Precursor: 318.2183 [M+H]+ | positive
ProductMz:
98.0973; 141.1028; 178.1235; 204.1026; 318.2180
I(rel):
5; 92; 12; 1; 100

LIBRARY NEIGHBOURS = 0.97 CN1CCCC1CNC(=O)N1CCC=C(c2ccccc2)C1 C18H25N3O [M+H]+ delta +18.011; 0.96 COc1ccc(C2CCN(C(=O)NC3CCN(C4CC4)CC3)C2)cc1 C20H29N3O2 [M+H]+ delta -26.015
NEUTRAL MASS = 317.2103
FORMULA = C18H27N3O2
FRAGMENTS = 178.1235 C11H16NO+; 141.1028 C7H13N2O+; 98.0973 C6H12N+
GROUPS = tertiary amine; urea; benzene ring; piperidine; morpholine
SMILES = CN1CCC(NC(=O)N2CCOC(Cc3ccccc3)C2)CC1
NAME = 2-benzyl-N-(1-methylpiperidin-4-yl)morpholine-4-carboxamide
INSTRUMENT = Bruker timsTOF Pro 2
COLLISION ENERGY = 20 eV
CCS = 180.2
